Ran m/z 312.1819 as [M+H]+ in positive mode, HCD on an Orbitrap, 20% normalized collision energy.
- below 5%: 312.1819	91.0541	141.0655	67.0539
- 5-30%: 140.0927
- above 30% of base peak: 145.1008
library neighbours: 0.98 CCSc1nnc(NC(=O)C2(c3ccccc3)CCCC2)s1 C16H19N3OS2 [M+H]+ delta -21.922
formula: C17H21N5O
smiles: O=C(N1CCC(c2nn[nH]n2)C1)C1(c2ccccc2)CCCC1
